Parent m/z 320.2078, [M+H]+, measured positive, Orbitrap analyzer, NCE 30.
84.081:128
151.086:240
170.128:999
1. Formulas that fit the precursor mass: C16H33NOS2 (+0.5 ppm), C16H25N5O2 (-0.9 ppm), C11H25F4N5O (+3.1 ppm), C15H29NO6 (+3.2 ppm), C13H26FN5O3 (-4.5 ppm); 6 CHNOPSFCl formulas within 5 ppm
2. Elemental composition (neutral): C16H25N5O2
3. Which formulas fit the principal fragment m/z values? 170.128 C8H16N3O+, 151.086 C8H11N2O+, 84.081 C5H10N+
4. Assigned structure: CC(C)n1ccc(CC(=O)N2CCCC(N3CCNC3=O)C2)n1
